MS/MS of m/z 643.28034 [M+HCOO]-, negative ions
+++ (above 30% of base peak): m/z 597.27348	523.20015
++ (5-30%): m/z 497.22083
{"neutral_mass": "598.2825", "formula": "C31H42N4O6S", "neutral_losses": "CH2O2 (formic acid from the adduct) to 597.27348", "name": "cIAP1 ligand 1", "smiles": "CC(C(=O)NC(C(=O)N1CCCC1c1nc(C(=O)c2cccc(O)c2)cs1)C1CCCCC1)N(C)C(=O)OC(C)(C)C", "instrument": "Orbitrap ID-X", "collision_energy": "NCE 20%"}
